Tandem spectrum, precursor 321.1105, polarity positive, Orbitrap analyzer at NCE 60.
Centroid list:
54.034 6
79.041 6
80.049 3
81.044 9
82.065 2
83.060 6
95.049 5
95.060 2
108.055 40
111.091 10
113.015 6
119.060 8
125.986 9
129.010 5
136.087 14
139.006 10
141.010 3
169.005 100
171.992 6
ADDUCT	[M+H]+
FORMULA	C15H17ClN4O2
SMILES	CCn1ncc(C=NNC(=O)c2cc(Cl)ccc2OC)c1C
